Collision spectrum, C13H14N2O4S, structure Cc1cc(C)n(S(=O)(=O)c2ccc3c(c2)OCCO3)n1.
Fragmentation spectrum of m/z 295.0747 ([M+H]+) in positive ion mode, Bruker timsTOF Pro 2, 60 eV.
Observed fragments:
strong (>30%): 107.013 [C6H3O2+]
medium (5-30%): 77.039 [C6H5+] 79.018 [C5H3O+] 135.045 [C8H7O2+]
